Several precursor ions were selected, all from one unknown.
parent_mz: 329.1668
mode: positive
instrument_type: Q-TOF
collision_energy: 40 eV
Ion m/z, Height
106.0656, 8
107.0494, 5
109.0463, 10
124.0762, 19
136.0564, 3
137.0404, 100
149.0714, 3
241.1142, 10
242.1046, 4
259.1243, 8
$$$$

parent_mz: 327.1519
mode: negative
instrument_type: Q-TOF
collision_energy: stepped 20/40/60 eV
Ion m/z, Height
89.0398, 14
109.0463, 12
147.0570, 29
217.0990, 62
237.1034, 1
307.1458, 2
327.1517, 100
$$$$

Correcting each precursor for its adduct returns 328.1595 from 329.1668 as [M+H]+, 328.1592 from 327.1519 as [M-H]-.
Which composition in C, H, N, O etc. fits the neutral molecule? C19H21FN2O2
Key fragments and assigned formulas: from the [M+H]+ precursor, 259.1243 C15H16FN2O+, 241.1142 C15H14FN2+, 137.0404 C8H6FO+, 109.0463 C7H6F+, 106.0656 C7H8N+
Structure, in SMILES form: CCCC(=O)Nc1cccc(NC(=O)c2cccc(C)c2F)c1C
